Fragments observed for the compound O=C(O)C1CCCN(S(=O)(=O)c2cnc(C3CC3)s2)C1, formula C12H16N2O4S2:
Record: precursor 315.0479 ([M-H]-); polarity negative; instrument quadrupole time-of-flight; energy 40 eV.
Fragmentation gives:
[64.9687 | 0.05; 77.9645 | 0.03; 82.0648 | 0.04; 124.0222 | 1.00; 138.0260 | 0.05; 146.0279 | 0.38; 187.9838 | 0.38; 202.9955 | 0.32; 271.0570 | 0.67]
